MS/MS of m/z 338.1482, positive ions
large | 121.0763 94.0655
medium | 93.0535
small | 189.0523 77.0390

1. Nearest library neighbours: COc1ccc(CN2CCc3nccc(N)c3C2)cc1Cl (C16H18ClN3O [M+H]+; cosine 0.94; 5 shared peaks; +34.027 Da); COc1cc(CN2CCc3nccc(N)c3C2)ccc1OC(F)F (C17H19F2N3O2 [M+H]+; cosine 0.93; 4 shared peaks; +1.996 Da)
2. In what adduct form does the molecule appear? [M+H]+
3. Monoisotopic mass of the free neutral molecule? 337.1402
4. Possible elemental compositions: C13H24ClN3O5 (+1.4 ppm), C17H18F3N3O (+2.2 ppm), C15H23N5S2 (+4.3 ppm), C13H25FN3O2PS (+6.0 ppm), C16H26ClF2NS (-9.9 ppm); 48 CHNOPSFCl formulas within 10 ppm
5. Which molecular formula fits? C17H18F3N3O
6. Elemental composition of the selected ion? C17H19F3N3O+
7. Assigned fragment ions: 189.0523 C9H8F3O+; 121.0763 C7H9N2+; 94.0655 C6H8N+
8. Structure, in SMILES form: Nc1ccnc2c1CN(Cc1ccc(OCC(F)(F)F)cc1)CC2
9. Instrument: Bruker timsTOF Pro 2
10. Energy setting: 60 eV
11. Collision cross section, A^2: 182.7
